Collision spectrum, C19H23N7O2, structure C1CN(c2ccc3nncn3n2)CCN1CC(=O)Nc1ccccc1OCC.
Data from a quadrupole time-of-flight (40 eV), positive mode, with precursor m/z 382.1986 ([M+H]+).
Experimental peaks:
(97.0764,18) "C5H9N2+";
(98.0837,7) "C5H10N2+";
(121.0514,12) "C5H5N4+";
(122.0716,8) "C6H8N3+";
(149.0953,8);
(150.0926,6) "C9H12NO+";
(162.0782,14) "C7H8N5+";
(174.0780,7) "C8H8N5+";
(176.0884,8);
(188.0937,19) "C9H10N5+";
(190.1066,12);
(202.0969,24) "C11H12N3O+";
(217.1201,100) "C10H13N6+";
(382.1977,11) "C19H24N7O2+"
CCS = 190.2
